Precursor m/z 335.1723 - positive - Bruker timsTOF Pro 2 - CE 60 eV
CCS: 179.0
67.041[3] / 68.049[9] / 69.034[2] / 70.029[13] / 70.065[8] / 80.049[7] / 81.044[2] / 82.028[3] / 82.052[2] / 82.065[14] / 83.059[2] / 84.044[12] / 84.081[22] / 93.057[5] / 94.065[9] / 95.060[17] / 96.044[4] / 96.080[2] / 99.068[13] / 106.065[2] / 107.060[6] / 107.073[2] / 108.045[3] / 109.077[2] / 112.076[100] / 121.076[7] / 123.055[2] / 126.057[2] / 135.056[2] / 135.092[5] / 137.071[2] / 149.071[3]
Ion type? [M+H]+. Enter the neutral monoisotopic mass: 334.1641. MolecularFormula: C16H22N4O4. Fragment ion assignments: 112.076 C6H10NO+, 95.060 C5H7N2+, 94.065 C6H8N+, 84.081 C5H10N+, 84.044 C4H6NO+, 82.065 C5H8N+, 70.029 C3H4NO+, 68.049 C4H6N+. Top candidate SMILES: COCc1cc(CN2CC(C)OC(c3nc(C4CC4)no3)C2)no1.
